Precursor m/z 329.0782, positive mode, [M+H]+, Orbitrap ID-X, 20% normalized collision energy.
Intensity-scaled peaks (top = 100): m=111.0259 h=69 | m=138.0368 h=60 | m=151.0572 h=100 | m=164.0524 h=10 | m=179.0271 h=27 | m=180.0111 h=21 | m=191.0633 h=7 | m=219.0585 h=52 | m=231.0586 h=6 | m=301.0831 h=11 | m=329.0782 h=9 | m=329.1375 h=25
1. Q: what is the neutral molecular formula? C17H16N2OS2
2. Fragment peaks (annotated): 219.0585 C11H11N2OS+; 179.0271 C8H7N2OS+; 151.0572 C9H11S+; 138.0368 C7H8NS+; 111.0259 C6H7S+
3. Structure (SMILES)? O=C(c1nc2ccccc2s1)N(CCc1cccs1)C1CC1
